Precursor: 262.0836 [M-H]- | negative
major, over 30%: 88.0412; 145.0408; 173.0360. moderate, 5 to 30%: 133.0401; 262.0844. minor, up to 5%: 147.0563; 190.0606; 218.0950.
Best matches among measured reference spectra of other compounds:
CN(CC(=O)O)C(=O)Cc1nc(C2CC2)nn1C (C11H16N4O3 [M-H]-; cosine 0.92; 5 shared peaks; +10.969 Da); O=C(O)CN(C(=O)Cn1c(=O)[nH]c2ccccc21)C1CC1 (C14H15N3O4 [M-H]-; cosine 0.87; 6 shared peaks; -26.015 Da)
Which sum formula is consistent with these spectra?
C12H13N3O4
Formula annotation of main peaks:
173.0360 C9H5N2O2-; 145.0408 C8H5N2O-; 133.0401 C7H5N2O-; 88.0412 C3H6NO2-
Ring/double-bond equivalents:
8
Tentative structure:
CC(NC(=O)Cn1c(=O)[nH]c2ccccc21)C(=O)O
Instrument:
Bruker timsTOF Pro 2
Which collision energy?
20 eV
CCS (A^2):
157.4
